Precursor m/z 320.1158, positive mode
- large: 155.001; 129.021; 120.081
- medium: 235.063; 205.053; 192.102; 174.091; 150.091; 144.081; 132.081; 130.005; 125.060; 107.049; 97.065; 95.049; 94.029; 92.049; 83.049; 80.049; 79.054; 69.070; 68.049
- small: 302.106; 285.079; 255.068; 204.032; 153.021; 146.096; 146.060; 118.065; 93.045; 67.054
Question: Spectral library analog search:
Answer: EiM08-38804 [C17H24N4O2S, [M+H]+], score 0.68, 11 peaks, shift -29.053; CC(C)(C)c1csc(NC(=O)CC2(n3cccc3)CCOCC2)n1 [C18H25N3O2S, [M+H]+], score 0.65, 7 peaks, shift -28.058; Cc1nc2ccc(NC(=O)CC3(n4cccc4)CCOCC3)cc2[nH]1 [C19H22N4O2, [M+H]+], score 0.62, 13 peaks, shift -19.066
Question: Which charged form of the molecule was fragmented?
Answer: [M+H]+
Question: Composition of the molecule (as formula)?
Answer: C16H18ClN3O2
Question: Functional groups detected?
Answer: amide; pyridine; aryl chloride
Question: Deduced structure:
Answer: C1CC(CC(=O)Nc2ccc(Cl)cn2)(n2cccc2)CCO1
Question: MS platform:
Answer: Orbitrap ID-X
Question: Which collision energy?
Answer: NCE 60
